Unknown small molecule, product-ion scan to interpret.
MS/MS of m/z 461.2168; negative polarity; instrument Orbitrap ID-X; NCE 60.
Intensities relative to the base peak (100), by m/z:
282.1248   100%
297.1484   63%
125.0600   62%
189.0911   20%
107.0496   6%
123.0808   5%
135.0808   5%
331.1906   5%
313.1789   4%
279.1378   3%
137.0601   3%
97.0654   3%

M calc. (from [M-H]-): 461.2168 + 1.0073 = 462.2241 Da
Note: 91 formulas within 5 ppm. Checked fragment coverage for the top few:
C26H35FO4S +0.1 ppm, 100%
C18H31FN6O7 +0.5 ppm, 100%
C19H35FN6O2S2 -1.3 ppm, 99%
C21H36ClFN4O2S +2.0 ppm, 98%
C25H34O8 -2.8 ppm, 100%
Result: C25H34O8 (-2.8 ppm, RDBE 9). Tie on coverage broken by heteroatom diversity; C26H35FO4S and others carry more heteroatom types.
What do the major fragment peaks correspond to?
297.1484 C19H21O3-, loss of C6H12O5
282.1248 C18H18O3-, loss of C7H15O5
189.0911 C12H13O2-, loss of C13H20O6
135.0808 C9H11O-, loss of C16H22O7
125.0600 C7H9O2-, loss of C18H24O6
123.0808 C8H11O-, loss of C17H22O7
107.0496 C7H7O-, loss of C18H26O7
Here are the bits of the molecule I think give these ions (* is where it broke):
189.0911 *C(O)C1C(*)CCC2=CC(=O)CCC21C
135.0808 *CCC1=CC(=O)CCC1(*)C
123.0808 *CC1=CC(=O)CCC1(*)C
107.0496 *C1=CC(=O)CCC1(*)C
Compound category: Steroids and steroid derivatives / Pregnane steroids
The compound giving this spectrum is hydrocortisone hemisuccinate, C25H34O8, SMILES CC12CCC(=O)C=C1CCC1C2C(O)CC2(C)C1CCC2(O)C(=O)COC(=O)CCC(=O)O.
